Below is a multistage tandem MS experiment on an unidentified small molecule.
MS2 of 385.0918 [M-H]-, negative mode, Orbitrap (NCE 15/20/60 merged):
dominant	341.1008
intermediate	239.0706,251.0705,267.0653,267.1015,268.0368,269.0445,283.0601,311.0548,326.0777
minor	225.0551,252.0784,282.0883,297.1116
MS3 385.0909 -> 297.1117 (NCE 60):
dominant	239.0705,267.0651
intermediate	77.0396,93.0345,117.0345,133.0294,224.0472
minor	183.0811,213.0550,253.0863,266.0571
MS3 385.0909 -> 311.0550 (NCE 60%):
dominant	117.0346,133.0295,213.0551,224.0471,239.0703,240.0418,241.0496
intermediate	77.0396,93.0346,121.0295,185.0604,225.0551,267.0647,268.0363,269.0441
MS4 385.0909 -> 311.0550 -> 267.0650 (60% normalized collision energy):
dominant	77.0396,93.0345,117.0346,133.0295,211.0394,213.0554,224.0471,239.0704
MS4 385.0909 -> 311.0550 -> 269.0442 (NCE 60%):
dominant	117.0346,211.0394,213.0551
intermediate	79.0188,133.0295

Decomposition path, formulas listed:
C20H17O8- -(C2O4)-> C18H17O4-
C20H17O8- -(C3H6O2)-> C17H11O6- -(CO2)-> C16H11O4-
C20H17O8- -(C3H6O2)-> C17H11O6- -(C2H2O)-> C15H9O5-
{"formula": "C20H18O8", "class": "Biphenyls and derivatives", "name": "Terphenolide", "smiles": "COc1cc(-c2ccc(O)cc2)c(OC)c(O)c1C1=CC(=O)OC1CC(=O)O"}
